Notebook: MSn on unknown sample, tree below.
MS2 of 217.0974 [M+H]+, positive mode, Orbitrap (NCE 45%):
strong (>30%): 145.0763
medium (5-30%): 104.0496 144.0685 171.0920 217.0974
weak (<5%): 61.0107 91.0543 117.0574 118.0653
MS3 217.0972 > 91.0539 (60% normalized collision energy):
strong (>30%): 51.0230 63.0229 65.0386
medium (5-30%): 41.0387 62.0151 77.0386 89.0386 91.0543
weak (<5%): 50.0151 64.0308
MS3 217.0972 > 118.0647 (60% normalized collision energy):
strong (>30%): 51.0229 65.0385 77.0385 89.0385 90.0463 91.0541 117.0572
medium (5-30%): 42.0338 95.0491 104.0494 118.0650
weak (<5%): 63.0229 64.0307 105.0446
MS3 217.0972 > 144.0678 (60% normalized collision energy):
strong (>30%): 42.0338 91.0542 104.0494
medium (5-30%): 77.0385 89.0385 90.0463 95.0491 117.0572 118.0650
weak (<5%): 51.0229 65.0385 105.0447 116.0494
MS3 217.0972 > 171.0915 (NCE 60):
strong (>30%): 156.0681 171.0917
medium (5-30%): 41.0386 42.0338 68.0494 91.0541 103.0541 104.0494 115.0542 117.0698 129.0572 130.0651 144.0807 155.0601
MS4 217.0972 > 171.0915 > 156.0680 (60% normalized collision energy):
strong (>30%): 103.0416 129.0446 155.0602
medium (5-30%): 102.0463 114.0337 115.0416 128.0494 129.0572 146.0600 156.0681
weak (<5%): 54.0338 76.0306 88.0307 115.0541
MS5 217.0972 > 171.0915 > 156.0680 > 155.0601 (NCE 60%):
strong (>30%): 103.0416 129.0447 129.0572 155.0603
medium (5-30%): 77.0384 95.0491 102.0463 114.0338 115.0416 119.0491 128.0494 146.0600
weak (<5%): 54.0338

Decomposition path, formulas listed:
C12H13N2O2+ -(C3H5O2)-> C9H8N2+
C12H13N2O2+ -(CH2O2)-> C11H11N2+ -(CH3)-> C10H8N2+ -(H)-> C10H7N2+
Deduce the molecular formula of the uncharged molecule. C12H12N2O2. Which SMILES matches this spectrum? CC(C(=O)O)n1ccnc1-c1ccccc1.
